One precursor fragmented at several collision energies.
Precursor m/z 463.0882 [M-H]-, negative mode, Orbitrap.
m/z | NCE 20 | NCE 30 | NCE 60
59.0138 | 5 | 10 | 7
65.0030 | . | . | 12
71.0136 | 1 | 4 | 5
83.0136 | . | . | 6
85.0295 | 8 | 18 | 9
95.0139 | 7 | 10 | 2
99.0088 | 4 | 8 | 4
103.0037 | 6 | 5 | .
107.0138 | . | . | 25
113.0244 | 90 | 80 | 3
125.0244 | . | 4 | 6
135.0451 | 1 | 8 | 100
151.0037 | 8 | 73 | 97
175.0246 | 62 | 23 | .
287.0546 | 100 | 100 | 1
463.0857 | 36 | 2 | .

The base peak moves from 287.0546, C15H11O6-, at the lowest energy to 135.0451, C8H7O2-, at the highest.
What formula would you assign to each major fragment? 287.0546 C15H11O6-; 175.0246 C6H7O6-; 151.0037 C7H3O4-; 135.0451 C8H7O2-; 113.0244 C5H5O3-; 107.0138 C6H3O2-; 85.0295 C4H5O2-; 65.0030 C4HO-
Top-ranked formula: C21H20O12
Structural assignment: O=C1CC(c2ccc(O)c(O)c2)Oc2cc(OC3OC(C(=O)O)C(O)C(O)C3O)cc(O)c21
Best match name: Eriodictyol 7-O-glucuronide
